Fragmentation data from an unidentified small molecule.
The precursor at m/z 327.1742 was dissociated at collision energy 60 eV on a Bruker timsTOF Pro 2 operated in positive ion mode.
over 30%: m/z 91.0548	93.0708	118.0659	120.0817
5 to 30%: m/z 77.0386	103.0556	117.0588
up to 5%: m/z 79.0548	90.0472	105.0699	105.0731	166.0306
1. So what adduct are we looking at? [M+H]+
2. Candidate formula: C16H26N2O3S
3. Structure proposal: c1ccc(CNC(=O)C(C)(C)C)c(CS(=O)(=O)NC(C)C)c1
